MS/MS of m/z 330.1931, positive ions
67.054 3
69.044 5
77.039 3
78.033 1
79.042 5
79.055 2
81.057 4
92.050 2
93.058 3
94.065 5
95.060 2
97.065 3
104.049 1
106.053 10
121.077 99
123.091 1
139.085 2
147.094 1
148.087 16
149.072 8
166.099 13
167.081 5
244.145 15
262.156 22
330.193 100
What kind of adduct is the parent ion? [M+H]+
Determine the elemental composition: C17H23N5O2
Major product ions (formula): 262.156 C14H20N3O2+, 244.145 C14H18N3O+, 166.099 C8H12N3O+, 149.072 C8H9N2O+, 148.087 C8H10N3+, 121.077 C7H9N2+, 106.053 C6H6N2+, 79.042 C5H5N+
Structure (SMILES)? CN(C)c1ccnc(C(=O)NC2CC(Cn3ccnc3)CC2O)c1
MS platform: Bruker timsTOF Pro 2
Energy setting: 20/40/60 eV combined
Collision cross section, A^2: 187.5
